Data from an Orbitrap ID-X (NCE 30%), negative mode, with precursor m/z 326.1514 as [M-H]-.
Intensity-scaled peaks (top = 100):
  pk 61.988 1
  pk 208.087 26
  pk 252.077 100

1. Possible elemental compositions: C18H21N3O3 (+1.2 ppm), C11H27ClN5O2P (-1.3 ppm), C15H22FN3O4 (-2.3 ppm); 17 CHNOPSFCl formulas within 5 ppm
2. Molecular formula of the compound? C18H21N3O3
3. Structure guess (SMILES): CC(C)(C)OC(=O)Nc1ccccc1NC(=O)c1ccc(N)cc1
